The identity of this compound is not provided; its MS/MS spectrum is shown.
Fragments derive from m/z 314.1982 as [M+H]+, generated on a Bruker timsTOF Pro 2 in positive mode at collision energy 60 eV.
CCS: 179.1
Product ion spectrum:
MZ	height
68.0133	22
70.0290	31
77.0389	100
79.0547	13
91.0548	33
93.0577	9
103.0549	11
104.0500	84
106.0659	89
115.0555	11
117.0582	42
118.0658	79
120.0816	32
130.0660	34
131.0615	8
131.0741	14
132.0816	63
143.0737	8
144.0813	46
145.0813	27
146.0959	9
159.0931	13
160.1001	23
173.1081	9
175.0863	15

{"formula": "C17H23N5O", "smiles": "CCC1CN(c2ccccc2)CCN1C(=O)c1cnnn1CC"}
